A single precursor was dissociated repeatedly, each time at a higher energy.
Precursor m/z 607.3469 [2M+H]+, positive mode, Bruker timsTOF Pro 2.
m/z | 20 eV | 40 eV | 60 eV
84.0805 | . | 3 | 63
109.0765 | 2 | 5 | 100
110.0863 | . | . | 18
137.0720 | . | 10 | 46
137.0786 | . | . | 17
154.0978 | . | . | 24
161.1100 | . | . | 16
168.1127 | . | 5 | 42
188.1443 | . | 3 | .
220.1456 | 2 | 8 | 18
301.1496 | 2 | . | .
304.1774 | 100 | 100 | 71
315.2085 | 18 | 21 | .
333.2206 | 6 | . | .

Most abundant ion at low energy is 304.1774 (C15H22N5O2+); at high energy it is 109.0765 (C6H9N2+).
Fragments: 304.1774 C15H22N5O2+; 220.1456 C12H18N3O+; 154.0978 C7H12N3O+; 137.0720 C7H9N2O+; 110.0863 C6H10N2+; 109.0765 C6H9N2+; 84.0805 C5H10N+
Formula: C15H21N5O2
Smiles: Cc1c(CC(=O)NC2CCCC2Oc2cn[nH]c2)cnn1C
